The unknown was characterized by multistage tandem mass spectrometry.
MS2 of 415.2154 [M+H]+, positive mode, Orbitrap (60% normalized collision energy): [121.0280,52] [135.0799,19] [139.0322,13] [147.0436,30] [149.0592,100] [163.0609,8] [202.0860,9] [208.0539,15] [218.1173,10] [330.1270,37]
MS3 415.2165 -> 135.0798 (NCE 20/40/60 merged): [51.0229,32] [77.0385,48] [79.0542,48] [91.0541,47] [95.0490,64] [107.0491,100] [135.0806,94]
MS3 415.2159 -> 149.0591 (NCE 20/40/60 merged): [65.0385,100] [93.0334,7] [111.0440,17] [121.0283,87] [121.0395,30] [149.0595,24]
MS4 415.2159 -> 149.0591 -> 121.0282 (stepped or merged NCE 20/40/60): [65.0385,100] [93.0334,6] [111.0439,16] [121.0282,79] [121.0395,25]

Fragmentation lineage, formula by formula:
C22H31N4O2S+ -(C13H22N4S)-> C9H9O2+ -(C2H4)-> C7H5O2+
FORMULA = C22H30N4O2S
SMILES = CCOc1ccc(C(=O)N2CCN(c3nc(CN4CCCCC4)cs3)CC2)cc1
NAME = 1-(4-ETHOXYBENZOYL)-4-{4-[(PIPERIDIN-1-YL)METHYL]-1,3-THIAZOL-2-YL}PIPERAZINE
